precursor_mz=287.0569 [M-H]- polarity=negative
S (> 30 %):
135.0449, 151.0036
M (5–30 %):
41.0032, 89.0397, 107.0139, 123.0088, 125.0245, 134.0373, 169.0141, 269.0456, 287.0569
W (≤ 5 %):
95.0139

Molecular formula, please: C15H12O6
Double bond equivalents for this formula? 10
Name: Okanin
Give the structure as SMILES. O=C(C=Cc1ccc(O)c(O)c1)c1ccc(O)c(O)c1O
Source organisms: Cacia confusa, Acacia confusa, Bidens pilosa, Bidens frondosa, among others
Which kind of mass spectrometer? Orbitrap ID-X, MSn scans merged into one pseudo-MS2
Which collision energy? NCE 20/30/40/60 merged
